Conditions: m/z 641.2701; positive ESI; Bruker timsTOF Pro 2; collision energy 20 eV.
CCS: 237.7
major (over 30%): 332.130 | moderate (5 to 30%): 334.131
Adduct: [2M+Na]+
Formula: C16H23NO3S
Fragments: 332.130 C16H23NNaO3S+
